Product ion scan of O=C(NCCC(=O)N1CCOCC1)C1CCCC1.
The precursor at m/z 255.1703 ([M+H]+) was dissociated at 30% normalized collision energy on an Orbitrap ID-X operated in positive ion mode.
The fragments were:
{"ms2": {"69.0696": [0.63, "C5H9+"],"88.0753": [0.19, "C4H10NO+"],"97.0645": [0.29, "C6H9O+"],"98.0961": [0.17, "C6H12N+"],"126.0910": [0.05, "C7H12NO+"],"142.0860": [0.36, "C7H12NO2+"],"159.1125": [0.23, "C7H15N2O2+"],"168.1017": [1.00, "C9H14NO2+"]}}
